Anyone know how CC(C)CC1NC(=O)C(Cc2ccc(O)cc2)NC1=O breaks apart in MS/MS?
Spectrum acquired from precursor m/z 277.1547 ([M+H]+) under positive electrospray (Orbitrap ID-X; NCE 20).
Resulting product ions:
m/z;Abund
136.075;1.000
277.155;0.501
86.096;0.423
249.160;0.246
107.049;0.217
171.112;0.210
232.133;0.063
